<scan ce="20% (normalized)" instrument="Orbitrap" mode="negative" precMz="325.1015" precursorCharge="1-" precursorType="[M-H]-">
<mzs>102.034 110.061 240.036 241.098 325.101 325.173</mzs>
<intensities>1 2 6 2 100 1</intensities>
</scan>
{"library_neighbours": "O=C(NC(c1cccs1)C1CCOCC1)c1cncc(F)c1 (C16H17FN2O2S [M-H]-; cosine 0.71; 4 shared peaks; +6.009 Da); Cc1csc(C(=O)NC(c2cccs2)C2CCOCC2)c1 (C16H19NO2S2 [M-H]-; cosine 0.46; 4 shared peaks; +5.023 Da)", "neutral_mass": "326.1089", "candidate_formulas": "C18H18N2O2S (-0.4 ppm), C17H20ClFO3 (+0.8 ppm), C10H20ClFN6OS (-1.3 ppm), C13H21F2O5P (-2.1 ppm); 32 CHNOPSFCl formulas within 5 ppm", "formula": "C18H18N2O2S", "fragments": "240.036 C13H8N2OS-", "smiles": "N#Cc1cccc(C(=O)NC(c2cccs2)C2CCOCC2)c1"}
